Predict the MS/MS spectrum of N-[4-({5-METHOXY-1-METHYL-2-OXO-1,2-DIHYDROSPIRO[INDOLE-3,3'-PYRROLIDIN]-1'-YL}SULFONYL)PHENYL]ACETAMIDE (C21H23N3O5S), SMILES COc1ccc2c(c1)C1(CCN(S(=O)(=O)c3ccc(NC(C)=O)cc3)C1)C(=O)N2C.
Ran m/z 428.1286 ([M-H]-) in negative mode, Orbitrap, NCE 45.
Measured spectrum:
medium [5-30%]: [122.0241	169.0196	170.0276	197.0140	371.0933]
large [above 30% of base peak]: [133.0526	149.0474	386.1173]
